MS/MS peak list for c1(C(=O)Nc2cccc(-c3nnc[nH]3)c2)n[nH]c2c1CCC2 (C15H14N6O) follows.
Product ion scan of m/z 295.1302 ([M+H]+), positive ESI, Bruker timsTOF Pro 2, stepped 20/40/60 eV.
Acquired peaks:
77.0391 [60] C6H5+ / 135.0559 [1000] C7H7N2O+ / 161.0825 [100] C8H9N4+ / 295.1305 [77] C15H15N6O+
